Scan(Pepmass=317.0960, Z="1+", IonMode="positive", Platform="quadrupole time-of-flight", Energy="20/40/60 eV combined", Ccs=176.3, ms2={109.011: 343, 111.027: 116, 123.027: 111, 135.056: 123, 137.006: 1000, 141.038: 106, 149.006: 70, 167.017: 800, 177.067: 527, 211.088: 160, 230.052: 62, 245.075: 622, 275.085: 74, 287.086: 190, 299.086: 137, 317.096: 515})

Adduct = [M+H]+
Neutral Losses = H2O (water) to 299.086; CH2O (formaldehyde) to 287.086
Formula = C16H16N2O3S
Smiles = CC(=O)Nc1cccc(NC(=O)c2cc3c(s2)CCOC3)c1
